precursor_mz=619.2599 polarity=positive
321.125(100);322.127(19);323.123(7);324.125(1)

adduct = [2M+Na]+
formula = C14H22N2O3S
instrument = Bruker timsTOF Pro 2
collision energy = 20/40/60 eV combined
ccs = 249.8
